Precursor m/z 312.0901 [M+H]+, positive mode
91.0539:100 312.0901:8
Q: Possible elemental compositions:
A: C11H19Cl2F4N (-0.8 ppm), C17H14ClN3O (+0.9 ppm), C9H17F4NO4S (+4.4 ppm); 28 CHNOPSFCl formulas within 5 ppm
Q: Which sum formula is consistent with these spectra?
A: C17H14ClN3O
Q: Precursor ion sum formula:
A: C17H15ClN3O+
Q: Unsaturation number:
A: 12
Q: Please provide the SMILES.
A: O=c1c(Cl)c(NCc2ccccc2)cnn1-c1ccccc1
Q: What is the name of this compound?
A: 5-(benzylamino)-4-chloro-2-phenylpyridazin-3-one
Q: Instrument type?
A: Orbitrap ID-X
Q: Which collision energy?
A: NCE 45%
